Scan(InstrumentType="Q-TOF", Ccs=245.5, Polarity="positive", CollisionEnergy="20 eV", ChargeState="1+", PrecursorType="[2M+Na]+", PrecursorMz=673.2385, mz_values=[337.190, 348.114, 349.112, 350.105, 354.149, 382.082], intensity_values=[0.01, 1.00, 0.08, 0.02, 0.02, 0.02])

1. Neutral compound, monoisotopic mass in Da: 325.1249
2. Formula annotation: C18H19N3OS
3. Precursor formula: C36H38N6NaO2S2+
